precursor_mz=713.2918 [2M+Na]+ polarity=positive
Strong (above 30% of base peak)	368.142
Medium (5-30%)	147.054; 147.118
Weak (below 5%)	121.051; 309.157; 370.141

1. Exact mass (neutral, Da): 345.1511
2. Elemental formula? C18H23N3O2S
3. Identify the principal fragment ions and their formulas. 147.118 C11H15+, 147.054 C6H8N2NaO+
4. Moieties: lactam, thioether, benzene ring
5. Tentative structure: CC(C)(C)c1ccc(CSc2nnc(CN3CCCC3=O)o2)cc1
6. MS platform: Bruker timsTOF Pro 2
7. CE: 60 eV
8. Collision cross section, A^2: 261.6
